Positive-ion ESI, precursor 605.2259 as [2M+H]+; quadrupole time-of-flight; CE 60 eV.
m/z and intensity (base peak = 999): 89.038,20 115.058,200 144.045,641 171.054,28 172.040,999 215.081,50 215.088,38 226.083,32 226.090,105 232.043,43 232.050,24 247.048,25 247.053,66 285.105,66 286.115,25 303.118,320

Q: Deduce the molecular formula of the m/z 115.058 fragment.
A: C6H11S+
Q: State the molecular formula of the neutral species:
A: C16H18N2O2S
Q: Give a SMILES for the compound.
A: CC1(C)CN(C(=O)c2cc3ccccc3c(=O)[nH]2)CCS1
Q: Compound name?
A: 3-(2,2-dimethylthiomorpholine-4-carbonyl)-1,2-dihydroisoquinolin-1-one
